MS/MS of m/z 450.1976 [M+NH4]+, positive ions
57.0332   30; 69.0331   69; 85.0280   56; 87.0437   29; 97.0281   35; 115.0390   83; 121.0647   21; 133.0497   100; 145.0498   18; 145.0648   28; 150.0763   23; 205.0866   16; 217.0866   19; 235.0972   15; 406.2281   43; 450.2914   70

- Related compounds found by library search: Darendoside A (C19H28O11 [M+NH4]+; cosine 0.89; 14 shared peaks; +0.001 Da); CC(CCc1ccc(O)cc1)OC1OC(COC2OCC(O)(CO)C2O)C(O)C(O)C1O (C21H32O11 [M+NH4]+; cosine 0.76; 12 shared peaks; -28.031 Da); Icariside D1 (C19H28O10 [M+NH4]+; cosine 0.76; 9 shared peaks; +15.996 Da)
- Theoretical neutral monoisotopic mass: 432.1632
- From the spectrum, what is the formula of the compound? C19H28O11
- Proposed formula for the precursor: C19H32NO11+
- Label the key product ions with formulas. 133.0497 C5H9O4+, 115.0390 C5H7O3+, 97.0281 C5H5O2+, 85.0280 C4H5O2+, 69.0331 C4H5O+
- Sum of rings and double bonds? 6
- Tentative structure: OCC1(O)COC(OCC2OC(OCCc3ccc(O)cc3)C(O)C(O)C2O)C1O
- Identity: Osmanthuside H
- MS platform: Orbitrap ID-X
- Energy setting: stepped or merged NCE 20/60
